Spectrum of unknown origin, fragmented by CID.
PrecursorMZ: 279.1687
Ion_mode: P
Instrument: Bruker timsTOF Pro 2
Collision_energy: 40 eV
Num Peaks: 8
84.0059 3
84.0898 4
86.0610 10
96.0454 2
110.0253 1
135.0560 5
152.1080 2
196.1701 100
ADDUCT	[M+Na]+
FORMULA	C13H24N2O3
SMILES	CC1(C)CCC(CC(=O)NCCOC(N)=O)CC1
